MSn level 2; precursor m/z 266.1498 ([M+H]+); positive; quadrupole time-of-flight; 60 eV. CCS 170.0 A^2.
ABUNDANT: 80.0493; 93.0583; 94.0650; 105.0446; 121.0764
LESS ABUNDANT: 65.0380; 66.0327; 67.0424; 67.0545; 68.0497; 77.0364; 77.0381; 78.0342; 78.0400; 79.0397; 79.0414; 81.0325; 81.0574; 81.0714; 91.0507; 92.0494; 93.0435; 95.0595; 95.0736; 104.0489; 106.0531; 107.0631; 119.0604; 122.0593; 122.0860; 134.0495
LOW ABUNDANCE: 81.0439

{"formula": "C13H19N3O3", "smiles": "CN(C(=O)C1CC1c1cnn(C)c1)C1COCC1O"}
